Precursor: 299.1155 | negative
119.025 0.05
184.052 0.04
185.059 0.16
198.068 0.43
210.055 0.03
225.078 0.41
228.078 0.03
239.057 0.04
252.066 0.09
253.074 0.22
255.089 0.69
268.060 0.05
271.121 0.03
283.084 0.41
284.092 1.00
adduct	[M-H]-
neutral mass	300.1222
candidate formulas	C15H16N4O3 (+1.8 ppm), C9H17N8O2P (+5.2 ppm), C10H16F4N4O2 (+6.1 ppm), C9H21ClN4O5 (+9.1 ppm); 37 CHNOPSFCl formulas within 10 ppm
formula	C15H16N4O3
rdbe	10
smiles	COCc1nc(C)cc(Nc2ccc3c(c2)oc(=O)n3C)n1
name	6-{[2-(methoxymethyl)-6-methylpyrimidin-4-yl]amino}-3-methyl-2,3-dihydro-1,3-benzoxazol-2-one
instrument	Bruker timsTOF Pro 2
collision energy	40 eV
ccs	174.4
